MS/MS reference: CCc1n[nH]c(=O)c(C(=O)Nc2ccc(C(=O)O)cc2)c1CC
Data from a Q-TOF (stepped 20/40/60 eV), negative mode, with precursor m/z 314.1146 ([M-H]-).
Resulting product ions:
(314.115, 1000) = C16H16N3O4-
(92.051, 420) = C6H6N-
(136.041, 314) = C7H6NO2-
(151.087, 141) = C8H11N2O-
(118.031, 97) = C7H4NO-
(162.020, 74) = C8H4NO3-
(149.072, 25) = C8H9N2O-
CCS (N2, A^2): 176.2
